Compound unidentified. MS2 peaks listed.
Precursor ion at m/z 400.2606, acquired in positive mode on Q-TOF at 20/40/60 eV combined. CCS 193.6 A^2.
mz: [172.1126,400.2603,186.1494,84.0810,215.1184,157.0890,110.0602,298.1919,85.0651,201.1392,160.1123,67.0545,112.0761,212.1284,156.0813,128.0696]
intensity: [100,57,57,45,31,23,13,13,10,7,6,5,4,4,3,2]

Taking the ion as [M+H]+, the neutral mass is 400.2606 - 1.0073 = 399.2533 Da.
44 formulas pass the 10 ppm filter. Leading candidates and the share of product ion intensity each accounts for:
C23H33N3O3 +2.8 ppm, 99%
C17H34N7O2P +5.4 ppm, 88%
C16H30FN9O2 +6.7 ppm, 88%
Most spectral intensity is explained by C23H33N3O3; it sits at +2.8 ppm with RDBE 9.
Taking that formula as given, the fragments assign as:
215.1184 C13H15N2O+, loss of C10H19NO2
186.1494 C10H20NO2+, loss of C13H14N2O
172.1126 C12H14N+, loss of C11H20N2O3
157.0890 C11H11N+, loss of C12H23N2O3
84.0810 C5H10N+, loss of C18H24N2O3; tetrahydropyridinium (piperidine type)
Output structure Cc1ccc2c(CCNC(=O)N3CCC(OCC4CCCO4)CC3)cn(C)c2c1, formula C23H33N3O3.
